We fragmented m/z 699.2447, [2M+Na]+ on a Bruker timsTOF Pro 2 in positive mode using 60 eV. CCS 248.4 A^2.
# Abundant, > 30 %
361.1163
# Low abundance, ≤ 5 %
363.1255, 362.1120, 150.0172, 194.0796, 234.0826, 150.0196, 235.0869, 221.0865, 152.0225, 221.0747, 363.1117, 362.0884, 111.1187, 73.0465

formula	C19H18N2O4
smiles	Cc1ocnc1C(=O)NCC(Cc1ccc2ccccc2c1)C(=O)O
name	3-[(5-methyl-1,3-oxazol-4-yl)formamido]-2-[(naphthalen-2-yl)methyl]propanoic acid
